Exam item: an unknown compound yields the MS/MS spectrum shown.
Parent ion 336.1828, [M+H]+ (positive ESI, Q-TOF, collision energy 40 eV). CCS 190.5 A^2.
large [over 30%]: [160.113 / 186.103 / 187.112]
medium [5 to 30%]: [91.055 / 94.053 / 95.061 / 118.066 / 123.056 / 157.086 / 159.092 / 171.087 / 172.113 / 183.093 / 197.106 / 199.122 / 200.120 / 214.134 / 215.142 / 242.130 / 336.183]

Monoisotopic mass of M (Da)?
335.1746
The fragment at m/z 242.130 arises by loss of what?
C5H6N2
Molecular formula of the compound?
C19H21N5O
Give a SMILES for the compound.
O=C(Nc1cnn(-c2ccc(C)cc2)c1CCC)c1cnnc(C)c1
What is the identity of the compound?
6-methyl-N-[1-(4-methylphenyl)-5-propyl-1H-pyrazol-4-yl]pyridazine-4-carboxamide
